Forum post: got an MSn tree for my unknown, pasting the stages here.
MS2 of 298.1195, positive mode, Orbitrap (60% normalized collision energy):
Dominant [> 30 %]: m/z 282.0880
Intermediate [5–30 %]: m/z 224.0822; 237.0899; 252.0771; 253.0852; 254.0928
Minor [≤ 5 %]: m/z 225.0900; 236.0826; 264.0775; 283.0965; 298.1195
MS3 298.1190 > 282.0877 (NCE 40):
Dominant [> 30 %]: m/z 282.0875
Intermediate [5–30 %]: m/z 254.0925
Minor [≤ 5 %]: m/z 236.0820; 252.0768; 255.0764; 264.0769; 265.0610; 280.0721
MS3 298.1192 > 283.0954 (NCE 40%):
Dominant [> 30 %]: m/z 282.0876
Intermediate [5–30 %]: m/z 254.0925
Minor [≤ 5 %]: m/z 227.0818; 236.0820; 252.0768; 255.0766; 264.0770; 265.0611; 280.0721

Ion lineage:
C16H16N3O3+ -(CH4)-> C15H12N3O3+
C16H16N3O3+ -(CH3)-> C15H13N3O3+
1. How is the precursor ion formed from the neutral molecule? [M+H]+
2. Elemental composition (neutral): C16H15N3O3
3. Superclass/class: Benzodiazines
4. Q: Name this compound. JANEX-1
5. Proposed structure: COc1cc2ncnc(Nc3ccc(O)cc3)c2cc1OC
